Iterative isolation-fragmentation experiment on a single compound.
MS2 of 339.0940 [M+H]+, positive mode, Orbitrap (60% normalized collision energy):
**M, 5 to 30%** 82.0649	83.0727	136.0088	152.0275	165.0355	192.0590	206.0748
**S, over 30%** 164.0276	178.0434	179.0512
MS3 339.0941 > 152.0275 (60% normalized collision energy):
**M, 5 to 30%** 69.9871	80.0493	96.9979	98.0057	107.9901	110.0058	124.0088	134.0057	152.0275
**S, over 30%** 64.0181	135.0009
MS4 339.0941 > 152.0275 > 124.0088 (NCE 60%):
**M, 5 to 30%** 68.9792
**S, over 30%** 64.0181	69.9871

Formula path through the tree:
C14H19N4O2S2+ -(C8H13NO2S)-> C6H6N3S+ -(CH2N)-> C5H4N2S+
Question: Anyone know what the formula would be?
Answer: C14H18N4O2S2
Question: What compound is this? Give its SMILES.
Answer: O=S(=O)(C1CC1)N1CCCN(c2ncnc3sccc23)CC1
